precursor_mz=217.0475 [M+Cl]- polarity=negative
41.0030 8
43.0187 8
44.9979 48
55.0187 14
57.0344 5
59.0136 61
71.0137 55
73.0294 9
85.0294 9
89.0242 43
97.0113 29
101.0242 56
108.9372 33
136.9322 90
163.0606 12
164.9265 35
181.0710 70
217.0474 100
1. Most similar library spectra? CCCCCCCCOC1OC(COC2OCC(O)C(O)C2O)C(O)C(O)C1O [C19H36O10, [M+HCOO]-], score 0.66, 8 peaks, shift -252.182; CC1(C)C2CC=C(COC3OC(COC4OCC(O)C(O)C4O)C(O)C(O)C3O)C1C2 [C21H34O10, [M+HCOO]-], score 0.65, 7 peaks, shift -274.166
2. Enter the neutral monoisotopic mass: 182.0790
3. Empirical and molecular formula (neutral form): C6H14O6
4. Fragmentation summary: 181.0710 C6H13O6-; 101.0242 C4H5O3-; 59.0136 C2H3O2-
5. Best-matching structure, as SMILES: OCC(O)C(O)C(O)C(O)CO
6. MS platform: Orbitrap ID-X, MSn scans merged into one pseudo-MS2
7. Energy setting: stepped or merged NCE 15/20/40/60
